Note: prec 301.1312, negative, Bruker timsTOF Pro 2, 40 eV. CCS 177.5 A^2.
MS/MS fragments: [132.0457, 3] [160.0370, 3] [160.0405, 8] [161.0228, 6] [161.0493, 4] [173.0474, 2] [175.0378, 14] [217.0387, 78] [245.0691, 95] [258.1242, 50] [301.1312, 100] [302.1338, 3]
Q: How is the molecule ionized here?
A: [M-H]-
Q: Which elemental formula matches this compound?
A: C15H18N4O3
Q: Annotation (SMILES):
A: CC1(C)CN(C(=O)c2cnc3[nH]c(=O)[nH]c(=O)c3c2)C1(C)C
